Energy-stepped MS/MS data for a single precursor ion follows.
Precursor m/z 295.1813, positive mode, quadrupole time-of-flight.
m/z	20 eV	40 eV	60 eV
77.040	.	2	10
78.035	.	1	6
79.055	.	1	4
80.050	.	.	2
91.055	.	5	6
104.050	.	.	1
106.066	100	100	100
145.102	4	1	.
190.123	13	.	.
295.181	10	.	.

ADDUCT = [M+H]+
FRAGMENTS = 190.123 C12H16NO+, 106.066 C7H8N+
FORMULA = C19H22N2O
NAME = 1-benzyl-N-[2-(pyridin-4-yl)ethyl]cyclobutane-1-carboxamide
SMILES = O=C(NCCc1ccncc1)C1(Cc2ccccc2)CCC1
